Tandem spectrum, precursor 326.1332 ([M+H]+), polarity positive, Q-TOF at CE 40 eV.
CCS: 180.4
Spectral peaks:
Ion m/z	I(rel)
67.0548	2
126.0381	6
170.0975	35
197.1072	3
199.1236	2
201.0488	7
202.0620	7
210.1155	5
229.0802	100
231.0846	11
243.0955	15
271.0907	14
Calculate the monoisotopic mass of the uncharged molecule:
325.1249
Formula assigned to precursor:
C18H20N3OS+
MS2 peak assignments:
271.0907 C15H15N2OS+, 243.0955 C14H15N2S+, 229.0802 C13H13N2S+, 201.0488 C11H9N2S+
Calculated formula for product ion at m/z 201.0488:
C11H9N2S+
Loss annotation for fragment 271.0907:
C3H5N
Elemental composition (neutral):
C18H19N3OS
Total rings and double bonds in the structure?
11
Functional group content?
amide, thioether, benzene ring, imidazole, alkyne
Putative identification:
2-[(1-phenyl-4,5,6,7-tetrahydro-1H-1,3-benzodiazol-2-yl)sulfanyl]-N-(prop-2-yn-1-yl)acetamide
Connectivity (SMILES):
C#CCNC(=O)CSc1nc2c(n1-c1ccccc1)CCCC2
